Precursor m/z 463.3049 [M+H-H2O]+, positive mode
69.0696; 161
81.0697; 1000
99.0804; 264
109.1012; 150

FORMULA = C27H44O7
PRECURSOR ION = C27H43O6+
DIAGNOSTIC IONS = 69.0696 = prenyl cation
CLASS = Steroids and steroid derivatives / Bile acids, alcohols and derivatives
NP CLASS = Terpenoids > Steroids
SMILES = CC(C)(O)CCC(O)C(C)(O)C1CCC2(O)C3=CC(=O)C4CC(O)C(O)CC4(C)C3CCC12C
NAME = 20-HYDROXYECDYSONE
REPORTED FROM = Rhaponticum carthamoides, Ajuga reptans, among others
INSTRUMENT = Orbitrap ID-X
COLLISION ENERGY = NCE 60%
